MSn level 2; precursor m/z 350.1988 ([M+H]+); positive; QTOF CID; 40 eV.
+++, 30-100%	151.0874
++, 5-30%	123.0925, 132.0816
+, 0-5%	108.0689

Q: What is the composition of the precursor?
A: C20H24N5O+
Q: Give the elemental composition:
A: C20H23N5O
Q: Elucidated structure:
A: CCc1cc(CC(=O)N2CC(n3cccn3)Cc3ccccc32)n(C)n1
